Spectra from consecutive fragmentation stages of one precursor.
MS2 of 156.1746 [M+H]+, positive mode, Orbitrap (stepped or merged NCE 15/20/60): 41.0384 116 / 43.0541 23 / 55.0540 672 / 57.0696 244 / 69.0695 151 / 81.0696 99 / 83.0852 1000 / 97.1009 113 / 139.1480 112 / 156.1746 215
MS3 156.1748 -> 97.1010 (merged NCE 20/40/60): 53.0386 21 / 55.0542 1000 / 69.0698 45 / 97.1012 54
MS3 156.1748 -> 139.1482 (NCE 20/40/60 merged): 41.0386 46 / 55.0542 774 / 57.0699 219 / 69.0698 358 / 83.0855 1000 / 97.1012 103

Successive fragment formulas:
C10H22N+ -(C3H9N)-> C7H13+
C10H22N+ -(H3N)-> C10H19+
Which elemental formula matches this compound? C10H21N. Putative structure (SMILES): CC1CCC(C(C)C)C(N)C1. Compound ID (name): 2-Isopropyl-5-methylcyclohexanamine.
